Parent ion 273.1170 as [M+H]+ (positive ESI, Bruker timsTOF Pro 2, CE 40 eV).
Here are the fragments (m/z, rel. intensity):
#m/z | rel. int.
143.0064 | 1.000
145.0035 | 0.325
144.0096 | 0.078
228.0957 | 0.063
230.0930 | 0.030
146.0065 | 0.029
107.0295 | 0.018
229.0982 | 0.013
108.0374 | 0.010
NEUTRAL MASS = 272.1092
PRECURSOR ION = C13H19ClFN2O+
FRAGMENTS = 228.0957 C12H16ClFN+; 143.0064 C7H5ClF+
FORMULA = C13H18ClFN2O
GROUPS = amide; secondary amine; benzene ring; aryl fluoride; aryl chloride
SMILES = CC(C)(C)C(NCc1cc(Cl)ccc1F)C(N)=O
